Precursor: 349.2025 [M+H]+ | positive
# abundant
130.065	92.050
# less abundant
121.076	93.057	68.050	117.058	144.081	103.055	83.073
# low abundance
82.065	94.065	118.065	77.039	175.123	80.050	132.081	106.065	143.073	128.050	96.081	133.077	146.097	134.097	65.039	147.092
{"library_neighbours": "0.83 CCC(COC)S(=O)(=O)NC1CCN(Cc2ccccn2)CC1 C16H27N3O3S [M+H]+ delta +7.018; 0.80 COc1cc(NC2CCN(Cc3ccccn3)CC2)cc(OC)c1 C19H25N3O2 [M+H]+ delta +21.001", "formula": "C21H24N4O", "fragments": "144.081 C10H10N+; 130.065 C9H8N+; 121.076 C7H9N2+; 117.058 C8H7N+; 93.057 C6H7N+; 92.050 C6H6N+; 83.073 C5H9N+; 68.050 C4H6N+", "diagnostic_ions": "130.065 = indolylmethyl (quinolinium); 77.039 = phenyl", "name": "2-(1H-indol-3-yl)-N-{1-[(pyridin-2-yl)methyl]piperidin-4-yl}acetamide", "smiles": "O=C(Cc1c[nH]c2ccccc12)NC1CCN(Cc2ccccn2)CC1", "instrument": "Bruker timsTOF Pro 2", "collision_energy": "60 eV", "ccs": "187.2"}
